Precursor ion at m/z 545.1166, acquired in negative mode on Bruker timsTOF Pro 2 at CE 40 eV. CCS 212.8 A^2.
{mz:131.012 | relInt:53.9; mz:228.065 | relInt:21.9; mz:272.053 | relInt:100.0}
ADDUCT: [2M-H]-
FORMULA: C12H10F3NO3
SMILES: O=C(O)C1CCN(C(=O)c2ccc(F)c(F)c2F)C1
